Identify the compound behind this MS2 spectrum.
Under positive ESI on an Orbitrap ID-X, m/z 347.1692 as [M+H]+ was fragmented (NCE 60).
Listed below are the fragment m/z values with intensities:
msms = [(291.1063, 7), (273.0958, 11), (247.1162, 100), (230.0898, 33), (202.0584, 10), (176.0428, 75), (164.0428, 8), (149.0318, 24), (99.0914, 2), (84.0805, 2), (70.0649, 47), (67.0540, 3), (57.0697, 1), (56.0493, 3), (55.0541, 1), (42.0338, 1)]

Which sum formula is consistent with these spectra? C15H21F3N4O2. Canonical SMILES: CC(C)(C)OC(=O)NC1CCN(c2cc(C(F)(F)F)ncn2)CC1.
